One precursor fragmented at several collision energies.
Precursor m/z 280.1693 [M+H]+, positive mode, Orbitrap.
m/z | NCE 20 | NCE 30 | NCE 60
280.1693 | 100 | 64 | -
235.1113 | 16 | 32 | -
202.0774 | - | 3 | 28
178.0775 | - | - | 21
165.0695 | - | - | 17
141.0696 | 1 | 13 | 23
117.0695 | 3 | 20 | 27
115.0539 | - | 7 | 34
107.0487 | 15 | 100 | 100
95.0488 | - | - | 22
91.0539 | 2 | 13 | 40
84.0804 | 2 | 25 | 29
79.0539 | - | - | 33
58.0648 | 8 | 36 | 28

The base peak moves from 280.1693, C19H22NO+, at the lowest energy to 107.0487, C7H7O+, at the highest.
- Assign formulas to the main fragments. 235.1113 C17H15O+; 202.0774 C16H10+; 178.0775 C14H10+; 165.0695 C13H9+; 141.0696 C11H9+; 117.0695 C9H9+; 115.0539 C9H7+; 107.0487 C7H7O+
- Formula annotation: C19H21NO
- Name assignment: doxepin
- Any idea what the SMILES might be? c12ccccc1C(=CCCN(C)C)c1ccccc1CO2
